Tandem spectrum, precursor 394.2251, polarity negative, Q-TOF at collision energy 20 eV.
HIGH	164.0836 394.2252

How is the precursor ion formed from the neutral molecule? [M-H]-. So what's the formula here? C22H29N5O2. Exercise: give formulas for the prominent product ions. 164.0836 C8H10N3O-. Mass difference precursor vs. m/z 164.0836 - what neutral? C14H18N2O. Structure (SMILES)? CN(C)C(=O)c1cc(NC(=O)NCC2CCCN(Cc3ccccc3)C2)ccn1.
